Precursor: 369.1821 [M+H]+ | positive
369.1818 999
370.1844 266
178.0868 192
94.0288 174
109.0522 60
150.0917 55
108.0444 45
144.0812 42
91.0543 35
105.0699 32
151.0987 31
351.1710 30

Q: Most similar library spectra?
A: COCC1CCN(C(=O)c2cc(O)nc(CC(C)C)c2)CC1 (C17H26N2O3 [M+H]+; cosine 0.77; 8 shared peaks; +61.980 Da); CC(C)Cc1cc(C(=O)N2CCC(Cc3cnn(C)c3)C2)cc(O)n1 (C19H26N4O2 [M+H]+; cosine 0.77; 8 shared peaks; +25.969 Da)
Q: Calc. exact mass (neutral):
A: 368.1736
Q: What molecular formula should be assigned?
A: C21H24N2O4
Q: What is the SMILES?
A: CC(C)Cc1cc(C(=O)N2CC(C(=O)O)C(c3ccccc3)C2)cc(O)n1
Q: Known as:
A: (3S,4R)-1-[2-hydroxy-6-(2-methylpropyl)pyridine-4-carbonyl]-4-phenylpyrrolidine-3-carboxylic acid
Q: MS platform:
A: Bruker timsTOF Pro 2
Q: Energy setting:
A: stepped 20/40/60 eV
Q: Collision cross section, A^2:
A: 196.2
